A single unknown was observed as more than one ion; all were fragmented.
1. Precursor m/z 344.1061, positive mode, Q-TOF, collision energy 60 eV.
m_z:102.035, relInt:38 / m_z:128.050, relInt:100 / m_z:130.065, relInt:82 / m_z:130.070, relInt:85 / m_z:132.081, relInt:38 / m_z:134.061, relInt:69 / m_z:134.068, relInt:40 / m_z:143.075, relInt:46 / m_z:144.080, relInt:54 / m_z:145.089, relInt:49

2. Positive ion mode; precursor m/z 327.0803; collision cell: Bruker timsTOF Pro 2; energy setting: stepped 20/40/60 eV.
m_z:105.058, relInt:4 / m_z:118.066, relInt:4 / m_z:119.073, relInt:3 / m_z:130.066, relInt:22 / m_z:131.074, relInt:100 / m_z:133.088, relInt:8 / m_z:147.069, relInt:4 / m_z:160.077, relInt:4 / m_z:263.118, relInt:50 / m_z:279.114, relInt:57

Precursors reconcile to 343.0988 from 344.1061 as [M+H]+, 343.0996 from 327.0803 as [M+H-NH3]+.
{"formula": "C17H17N3O3S", "fragments": "from the [M+H]+ precursor, 145.089 C10H11N+; 144.080 C10H10N+; 134.061 C8H8NO+; 130.065 C9H8N+; 128.050 C9H6N+", "smiles": "c1c(C#N)cccc1OCCN1CCc2cc(S(N)(=O)=O)ccc21", "name": "1-[2-(3-cyanophenoxy)ethyl]-2,3-dihydro-1H-indole-5-sulfonamide"}
